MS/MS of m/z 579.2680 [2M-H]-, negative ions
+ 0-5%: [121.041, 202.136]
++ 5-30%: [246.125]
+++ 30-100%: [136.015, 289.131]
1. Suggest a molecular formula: C14H18N4O3
2. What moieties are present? amide; nitrile; pyrimidine
3. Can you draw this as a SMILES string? O=C(CCn1cc(C#N)c(=O)[nH]c1=O)NC1CCCCC1
4. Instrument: Bruker timsTOF Pro 2
5. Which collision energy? 40 eV
6. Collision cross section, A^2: 224.8
